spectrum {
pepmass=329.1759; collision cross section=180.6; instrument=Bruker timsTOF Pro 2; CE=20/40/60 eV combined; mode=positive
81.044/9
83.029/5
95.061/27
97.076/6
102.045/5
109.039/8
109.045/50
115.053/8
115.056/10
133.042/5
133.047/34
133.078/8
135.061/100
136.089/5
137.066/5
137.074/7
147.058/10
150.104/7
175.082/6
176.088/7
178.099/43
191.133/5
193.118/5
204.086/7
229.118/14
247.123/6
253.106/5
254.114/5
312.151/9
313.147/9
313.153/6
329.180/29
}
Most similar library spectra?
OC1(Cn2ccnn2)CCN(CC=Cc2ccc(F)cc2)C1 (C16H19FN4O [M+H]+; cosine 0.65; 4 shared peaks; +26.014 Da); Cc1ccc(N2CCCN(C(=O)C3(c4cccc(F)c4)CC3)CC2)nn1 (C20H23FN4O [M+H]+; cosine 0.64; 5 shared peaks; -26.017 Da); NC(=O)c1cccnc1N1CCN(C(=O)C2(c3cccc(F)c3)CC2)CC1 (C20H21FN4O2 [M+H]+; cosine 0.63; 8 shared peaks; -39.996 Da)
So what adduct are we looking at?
[M+H]+
Possible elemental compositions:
C10H25FN6O3S (-2.0 ppm), C20H24O4 (+3.5 ppm), C18H21FN4O (-4.0 ppm), C15H22F2N4O2 (-7.5 ppm), C21H25FS (+7.7 ppm); 39 CHNOPSFCl formulas within 10 ppm
So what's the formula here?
C18H21FN4O
Molecular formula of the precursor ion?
C18H22FN4O+
Telltale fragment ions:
109.045 = fluorobenzyl
Assigned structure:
Cn1cc(C2NC(=O)CCC2NCC=Cc2ccc(F)cc2)cn1
